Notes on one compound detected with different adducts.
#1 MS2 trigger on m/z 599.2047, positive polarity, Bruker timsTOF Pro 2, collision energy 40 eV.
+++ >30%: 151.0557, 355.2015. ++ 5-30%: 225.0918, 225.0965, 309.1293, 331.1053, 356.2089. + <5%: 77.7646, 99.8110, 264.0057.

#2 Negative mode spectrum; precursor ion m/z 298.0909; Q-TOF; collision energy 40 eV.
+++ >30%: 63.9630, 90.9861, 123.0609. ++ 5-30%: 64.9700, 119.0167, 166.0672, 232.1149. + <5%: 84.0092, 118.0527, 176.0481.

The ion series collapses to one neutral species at 299.0987 from 599.2047 as [2M+H]+, 299.0982 from 298.0909 as [M-H]-.
{"formula": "C14H18FNO3S", "fragments": "from the [2M+H]+ precursor, 151.0557 C9H8FO+", "smiles": "C1(CNC(=O)c2c(C)cc(F)cc2C)CCCS1(=O)=O"}
